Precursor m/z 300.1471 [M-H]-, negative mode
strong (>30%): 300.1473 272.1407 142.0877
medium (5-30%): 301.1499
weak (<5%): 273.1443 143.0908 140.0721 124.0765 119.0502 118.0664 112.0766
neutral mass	301.1539
candidate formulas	C15H19N5O2 (+1.7 ppm), C14H23NO6 (+6.1 ppm), C8H24FN7S2 (+8.3 ppm); 23 CHNOPSFCl formulas within 10 ppm
formula	C15H19N5O2
smiles	O=C(CC1CCCOC1)NCc1ccc(-c2nnn[nH]2)cc1
instrument	Bruker timsTOF Pro 2
collision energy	stepped 20/40/60 eV
ccs	186.3
